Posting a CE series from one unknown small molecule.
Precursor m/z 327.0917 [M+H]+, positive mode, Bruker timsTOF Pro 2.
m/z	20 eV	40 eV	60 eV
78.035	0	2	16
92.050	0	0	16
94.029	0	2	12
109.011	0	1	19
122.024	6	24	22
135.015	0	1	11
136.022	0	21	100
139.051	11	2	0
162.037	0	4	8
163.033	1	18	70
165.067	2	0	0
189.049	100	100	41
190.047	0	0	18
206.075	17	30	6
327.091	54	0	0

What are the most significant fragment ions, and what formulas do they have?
206.075 C10H12N3S+, 189.049 C10H9N2S+, 163.033 C8H7N2S+, 139.051 C6H7N2O2+, 122.024 C6H4NO2+, 94.029 C5H4NO+, 78.035 C5H4N+
Give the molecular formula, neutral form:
C16H14N4O2S
Proposed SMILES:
CC(NC(=O)c1ccncc1O)c1nc(-c2cccnc2)cs1
